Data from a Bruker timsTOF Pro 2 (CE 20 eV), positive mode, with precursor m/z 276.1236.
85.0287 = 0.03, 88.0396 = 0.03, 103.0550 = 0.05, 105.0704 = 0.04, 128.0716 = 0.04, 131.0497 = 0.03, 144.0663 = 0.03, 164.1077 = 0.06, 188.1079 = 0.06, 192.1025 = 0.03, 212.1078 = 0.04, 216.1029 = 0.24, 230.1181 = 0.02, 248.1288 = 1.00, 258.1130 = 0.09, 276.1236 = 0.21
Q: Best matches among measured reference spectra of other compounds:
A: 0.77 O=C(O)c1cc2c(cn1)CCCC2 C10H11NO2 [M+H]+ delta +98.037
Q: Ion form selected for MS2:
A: [M+H]+
Q: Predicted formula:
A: C15H17NO4
Q: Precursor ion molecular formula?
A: C15H18NO4+
Q: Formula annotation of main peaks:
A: 258.1130 C15H16NO3+; 248.1288 C14H18NO3+; 216.1029 C13H14NO2+; 188.1079 C12H14NO+; 164.1077 C10H14NO+
Q: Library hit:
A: 2-(4-{bicyclo[4.2.0]octa-1,3,5-triene-7-carbonyl}morpholin-2-yl)acetic acid
Q: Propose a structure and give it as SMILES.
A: O=C(O)CC1CN(C(=O)C2Cc3ccccc32)CCO1
